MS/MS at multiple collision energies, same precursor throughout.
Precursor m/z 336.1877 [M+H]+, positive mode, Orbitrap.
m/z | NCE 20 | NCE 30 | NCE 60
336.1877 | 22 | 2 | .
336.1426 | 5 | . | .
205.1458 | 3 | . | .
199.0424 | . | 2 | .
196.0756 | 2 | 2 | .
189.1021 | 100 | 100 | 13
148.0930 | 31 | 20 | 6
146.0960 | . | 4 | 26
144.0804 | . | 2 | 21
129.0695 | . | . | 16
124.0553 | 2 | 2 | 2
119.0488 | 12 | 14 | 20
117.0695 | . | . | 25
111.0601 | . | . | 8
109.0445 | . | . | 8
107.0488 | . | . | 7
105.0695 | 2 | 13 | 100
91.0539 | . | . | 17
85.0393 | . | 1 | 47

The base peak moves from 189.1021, C11H13N2O+, at the lowest energy to 105.0695, C8H9+, at the highest.
Fragments	189.1021 C11H13N2O+, 148.0930 C7H12F2N+, 146.0960 C10H12N+, 144.0804 C10H10N+, 129.0695 C10H9+, 117.0695 C9H9+, 105.0695 C8H9+, 91.0539 C7H7+
Formula	C18H23F2N3O
Smiles	O=C(NCC1Cc2ccccc2CN1)N1CCC2(CC1)CC2(F)F
